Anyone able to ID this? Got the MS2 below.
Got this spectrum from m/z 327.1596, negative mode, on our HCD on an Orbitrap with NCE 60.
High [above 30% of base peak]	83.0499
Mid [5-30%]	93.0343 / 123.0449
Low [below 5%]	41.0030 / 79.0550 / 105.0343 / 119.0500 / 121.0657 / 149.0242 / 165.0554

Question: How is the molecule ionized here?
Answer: [M-H]-
Question: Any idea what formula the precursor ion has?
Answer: C20H23O4-
Question: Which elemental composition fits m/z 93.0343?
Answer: C6H5O-
Question: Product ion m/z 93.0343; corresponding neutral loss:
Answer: C14H18O3
Question: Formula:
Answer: C20H24O4
Question: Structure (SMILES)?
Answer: COC(CCc1ccc(O)cc1)CC(=O)CCc1ccc(O)cc1
